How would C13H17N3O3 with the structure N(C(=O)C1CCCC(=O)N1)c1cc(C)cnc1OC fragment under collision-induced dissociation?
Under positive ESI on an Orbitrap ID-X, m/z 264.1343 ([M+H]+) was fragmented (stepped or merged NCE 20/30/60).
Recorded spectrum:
m/z, height, Ion
139.086, 1000, C7H11N2O+
98.060, 818, C5H8NO+
124.063, 522, C6H8N2O+
55.018, 503, C3H3O+
264.134, 210, C13H18N3O3+
232.108, 200, C12H14N3O2+
70.065, 178, C4H8N+
55.054, 43, C4H7+
96.068, 34, C5H8N2+
112.075, 28, 
